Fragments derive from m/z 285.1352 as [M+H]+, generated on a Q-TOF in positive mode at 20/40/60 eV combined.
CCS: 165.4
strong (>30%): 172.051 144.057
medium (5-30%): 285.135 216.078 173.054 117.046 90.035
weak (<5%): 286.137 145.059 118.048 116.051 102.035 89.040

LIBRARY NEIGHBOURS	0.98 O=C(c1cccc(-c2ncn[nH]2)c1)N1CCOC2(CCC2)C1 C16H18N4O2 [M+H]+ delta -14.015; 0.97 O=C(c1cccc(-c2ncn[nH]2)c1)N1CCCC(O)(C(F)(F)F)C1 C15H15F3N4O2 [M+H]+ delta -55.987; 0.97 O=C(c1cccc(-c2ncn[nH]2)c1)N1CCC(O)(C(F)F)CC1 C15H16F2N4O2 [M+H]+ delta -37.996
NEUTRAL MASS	284.1273
FORMULA	C15H16N4O2
PRECURSOR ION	C15H17N4O2+
FRAGMENTS	216.078 C11H10N3O2+; 172.051 C9H6N3O+; 144.057 C8H6N3+; 102.035 C7H4N+; 90.035 C6H4N+
GROUPS	amide, benzene ring, morpholine
SMILES	c1cc(C(=O)N2CCOCC23CC3)cc(-c2ncn[nH]2)c1
